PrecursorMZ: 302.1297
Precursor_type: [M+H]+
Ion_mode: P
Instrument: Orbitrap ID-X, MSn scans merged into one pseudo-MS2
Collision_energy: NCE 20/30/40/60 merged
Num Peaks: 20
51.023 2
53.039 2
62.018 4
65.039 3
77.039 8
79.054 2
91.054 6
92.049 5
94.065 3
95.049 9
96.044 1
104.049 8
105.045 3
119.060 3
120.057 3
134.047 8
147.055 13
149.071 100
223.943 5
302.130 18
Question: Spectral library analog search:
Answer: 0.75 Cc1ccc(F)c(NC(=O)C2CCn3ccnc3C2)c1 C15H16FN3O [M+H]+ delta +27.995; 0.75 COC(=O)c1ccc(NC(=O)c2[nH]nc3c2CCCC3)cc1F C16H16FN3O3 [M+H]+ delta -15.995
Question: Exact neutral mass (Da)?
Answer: 301.1227
Question: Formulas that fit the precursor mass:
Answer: C16H16FN3O2 (-0.8 ppm), C10H24ClN3O3S (-0.9 ppm), C9H16FN9S (-3.0 ppm), C11H16F5N3O (+3.6 ppm); 19 CHNOPSFCl formulas within 5 ppm
Question: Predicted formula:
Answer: C16H16FN3O2
Question: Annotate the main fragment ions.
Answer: 149.071 C8H9N2O+; 147.055 C8H7N2O+; 95.049 C6H7O+
Question: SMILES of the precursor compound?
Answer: O=C(Cc1cccc(F)c1)NC1CCc2n[nH]c(=O)cc2C1
